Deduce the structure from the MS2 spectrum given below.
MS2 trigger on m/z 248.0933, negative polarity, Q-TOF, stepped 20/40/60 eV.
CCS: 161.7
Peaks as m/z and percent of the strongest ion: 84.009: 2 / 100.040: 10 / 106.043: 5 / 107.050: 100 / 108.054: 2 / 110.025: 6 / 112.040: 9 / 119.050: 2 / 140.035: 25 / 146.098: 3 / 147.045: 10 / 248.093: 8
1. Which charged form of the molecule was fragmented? [M-H]-
2. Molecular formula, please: C13H15NO4
3. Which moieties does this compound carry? carboxylic acid; amide; benzene ring
4. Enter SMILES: Cc1ccccc1OCC(=O)NC1(C(=O)O)CC1
